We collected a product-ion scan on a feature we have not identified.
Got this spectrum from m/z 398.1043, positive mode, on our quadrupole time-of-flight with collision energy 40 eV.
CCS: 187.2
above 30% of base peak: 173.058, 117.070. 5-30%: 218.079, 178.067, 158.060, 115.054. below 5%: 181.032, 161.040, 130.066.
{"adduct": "[M+H]+", "formula": "C19H18F3NO3S", "smiles": "O=C(Cc1cccc(CC(F)(F)F)c1)NC1CS(=O)(=O)Cc2ccccc21"}
